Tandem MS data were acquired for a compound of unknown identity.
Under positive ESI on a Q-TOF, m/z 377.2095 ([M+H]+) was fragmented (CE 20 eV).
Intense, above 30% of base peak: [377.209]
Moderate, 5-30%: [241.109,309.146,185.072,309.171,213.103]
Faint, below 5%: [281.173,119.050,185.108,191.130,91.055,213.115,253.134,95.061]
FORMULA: C21H24N6O
SMILES: CC1CC(n2nnc3c2CN(C(=O)c2ccc(Cn4cccn4)cc2)CC3)C1
